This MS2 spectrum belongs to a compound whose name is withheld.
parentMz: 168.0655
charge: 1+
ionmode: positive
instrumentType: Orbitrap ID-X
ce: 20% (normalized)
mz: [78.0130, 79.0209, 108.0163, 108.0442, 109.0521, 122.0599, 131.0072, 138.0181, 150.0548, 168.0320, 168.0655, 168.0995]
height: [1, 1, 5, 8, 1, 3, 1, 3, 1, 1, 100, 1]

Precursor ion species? [M+H]+. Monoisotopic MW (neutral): 167.0582. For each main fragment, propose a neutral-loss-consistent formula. 122.0599 C7H8NO+, 108.0442 C6H6NO+. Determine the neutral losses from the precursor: CH2O2 (formic acid (or H2O + CO)) to 122.0599, C2H4O2 (acetic acid) to 108.0442. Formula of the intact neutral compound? C8H9NO3. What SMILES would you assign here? O=C(O)CCc1ccc(=O)[nH]c1.
